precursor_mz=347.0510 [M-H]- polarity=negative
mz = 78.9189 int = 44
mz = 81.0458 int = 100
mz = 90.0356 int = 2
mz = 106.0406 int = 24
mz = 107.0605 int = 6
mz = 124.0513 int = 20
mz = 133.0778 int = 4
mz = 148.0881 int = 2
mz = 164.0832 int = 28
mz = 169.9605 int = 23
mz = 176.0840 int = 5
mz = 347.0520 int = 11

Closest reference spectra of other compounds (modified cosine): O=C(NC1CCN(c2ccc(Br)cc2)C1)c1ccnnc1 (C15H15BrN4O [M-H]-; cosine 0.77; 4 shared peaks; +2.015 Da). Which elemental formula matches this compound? C15H17BrN4O. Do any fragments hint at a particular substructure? 78.9189 = bromide. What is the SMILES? Cc1nc(C(=O)NC2CCN(c3ccccc3Br)C2)c[nH]1. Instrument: Bruker timsTOF Pro 2. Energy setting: 40 eV. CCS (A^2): 180.0.
